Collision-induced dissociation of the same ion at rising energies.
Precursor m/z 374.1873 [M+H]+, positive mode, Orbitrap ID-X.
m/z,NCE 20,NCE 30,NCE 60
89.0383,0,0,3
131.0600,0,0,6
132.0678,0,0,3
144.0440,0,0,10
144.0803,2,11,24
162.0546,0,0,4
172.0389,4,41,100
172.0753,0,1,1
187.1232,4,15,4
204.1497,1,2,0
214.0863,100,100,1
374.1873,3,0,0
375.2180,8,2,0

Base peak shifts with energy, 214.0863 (C13H12NO2+) first, then 172.0389 (C10H6NO2+) at the top of the ramp.
{"fragments": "214.0863 C13H12NO2+; 187.1232 C12H15N2+; 172.0389 C10H6NO2+; 144.0803 C10H10N+; 144.0440 C9H6NO+", "formula": "C23H23N3O2", "class": "Isoquinolines and derivatives / Isoquinolones and derivatives", "smiles": "CC(C)n1cc(C(=O)NCCc2c[nH]c3ccccc23)c2ccccc2c1=O"}
